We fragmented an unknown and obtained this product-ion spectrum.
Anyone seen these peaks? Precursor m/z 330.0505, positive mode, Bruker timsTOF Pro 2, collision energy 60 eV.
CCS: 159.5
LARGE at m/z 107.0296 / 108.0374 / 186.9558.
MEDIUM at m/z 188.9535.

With [M+H]+ as the ion type, we get M = 330.0505 - 1.0073 = 329.0432.
Allowing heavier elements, C14H17BrFNO2 fits at +1.7 ppm (RDBE 6).
Fragment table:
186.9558 C7H5BrF+, loss of C7H13NO2
108.0374 C7H5F+, loss of C7H13BrNO2
107.0296 C7H4F+, loss of C7H14BrNO2
Compound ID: rac-(2R,6R)-1-[(2-bromo-5-fluorophenyl)methyl]-6-methylpiperidine-2-carboxylic acid; molecular formula C14H17BrFNO2; SMILES CC1CCCC(C(=O)O)N1Cc1cc(F)ccc1Br
